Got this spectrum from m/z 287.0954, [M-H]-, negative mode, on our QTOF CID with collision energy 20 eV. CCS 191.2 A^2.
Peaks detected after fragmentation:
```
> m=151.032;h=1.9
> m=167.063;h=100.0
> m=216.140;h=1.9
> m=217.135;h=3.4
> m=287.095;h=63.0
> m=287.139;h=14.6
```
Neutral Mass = 288.1029
Formula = C16H17ClN2O
Smiles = CC(C)C(C(=O)Nc1ccncc1)c1ccc(Cl)cc1
